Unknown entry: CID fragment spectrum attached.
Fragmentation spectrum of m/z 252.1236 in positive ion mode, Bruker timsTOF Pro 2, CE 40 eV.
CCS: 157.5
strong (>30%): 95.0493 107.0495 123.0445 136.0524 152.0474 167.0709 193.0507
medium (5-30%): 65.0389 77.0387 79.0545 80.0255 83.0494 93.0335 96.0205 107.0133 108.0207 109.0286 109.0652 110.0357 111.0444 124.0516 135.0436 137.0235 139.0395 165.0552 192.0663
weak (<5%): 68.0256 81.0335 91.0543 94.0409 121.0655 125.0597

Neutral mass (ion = [M+H]+): 252.1236 - 1.0073 = 251.1163 Da.
Within 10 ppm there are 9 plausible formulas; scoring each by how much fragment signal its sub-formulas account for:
C13H17NO4 +2.3 ppm, 97%
C11H19F2NOS +3.1 ppm, 57%
C7H18N5O3P +6.4 ppm, 65%
The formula C13H17NO4 best accounts for the observed fragments, at +2.3 ppm and RDBE 6.
Which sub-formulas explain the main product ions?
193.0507 C10H9O4+, loss of C3H9N
167.0709 C9H11O3+, loss of C4H7NO
137.0235 C7H5O3+, loss of C6H13NO
136.0524 C8H8O2+, loss of C5H10NO2
123.0445 C7H7O2+, loss of C6H11NO2
111.0444 C6H7O2+, loss of C7H11NO2
107.0495 C7H7O+, loss of C6H11NO3
95.0493 C6H7O+, loss of C7H11NO3
77.0387 C6H5+, loss of C7H13NO4; phenyl
Matched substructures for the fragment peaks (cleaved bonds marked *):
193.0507 *C(=O)c1cc(OC)c2c(c1)OCCO2
167.0709 *c1cc(OC)c2c(c1)OCCO2
136.0524 *c1cc(*)c2c(c1)OCCO2
All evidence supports C13H17NO4 with the connectivity COc1cc(C(=O)NC(C)C)cc2c1OCCO2.
